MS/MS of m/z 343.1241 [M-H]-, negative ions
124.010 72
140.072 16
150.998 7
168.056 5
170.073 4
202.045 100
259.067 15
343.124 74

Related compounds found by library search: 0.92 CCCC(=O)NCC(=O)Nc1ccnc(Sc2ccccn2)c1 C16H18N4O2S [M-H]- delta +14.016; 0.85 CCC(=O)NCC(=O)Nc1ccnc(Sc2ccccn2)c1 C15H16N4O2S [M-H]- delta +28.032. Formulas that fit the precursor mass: C17H20N4O2S (+2.0 ppm), C13H25FO7S (+2.5 ppm), C17H17FN4O3 (+8.4 ppm), C10H25N4O5PS (+8.9 ppm); 73 CHNOPSFCl formulas within 10 ppm. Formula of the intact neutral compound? C17H20N4O2S. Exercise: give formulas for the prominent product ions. 202.045 C10H8N3S-; 140.072 C7H10NO2-; 124.010 C5H4N2S-. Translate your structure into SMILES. O=C(CNC(=O)C(C)CC)Nc1ccnc(Sc2ccccn2)c1. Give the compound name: 2-methyl-N-({[2-(pyridin-2-ylsulfanyl)pyridin-4-yl]carbamoyl}methyl)butanamide. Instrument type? Bruker timsTOF Pro 2. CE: stepped 20/40/60 eV. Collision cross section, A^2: 192.9.
